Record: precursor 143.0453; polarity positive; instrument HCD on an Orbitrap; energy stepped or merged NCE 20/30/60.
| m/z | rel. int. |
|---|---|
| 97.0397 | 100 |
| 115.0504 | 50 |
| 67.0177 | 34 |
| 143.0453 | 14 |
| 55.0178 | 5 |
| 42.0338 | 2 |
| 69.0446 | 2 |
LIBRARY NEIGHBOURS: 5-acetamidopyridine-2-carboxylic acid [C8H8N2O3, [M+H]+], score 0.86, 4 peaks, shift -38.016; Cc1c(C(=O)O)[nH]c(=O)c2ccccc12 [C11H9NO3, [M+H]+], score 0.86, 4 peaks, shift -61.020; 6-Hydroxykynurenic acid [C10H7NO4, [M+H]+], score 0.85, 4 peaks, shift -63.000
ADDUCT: [M+H]+
NEUTRAL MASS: 142.0378
CANDIDATE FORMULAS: C5H6N2O3 (+1.3 ppm), C3H8F2N2S (+2.8 ppm)
FORMULA: C5H6N2O3
PRECURSOR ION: C5H7N2O3+
FRAGMENTS: 115.0504 C4H7N2O2+; 97.0397 C4H5N2O+; 67.0177 C4H3O+
SMILES: O=C(O)CC1=NNC(=O)C1
NAME: 2-(5-oxo-4,5-dihydro-1H-pyrazol-3-yl)acetic acid
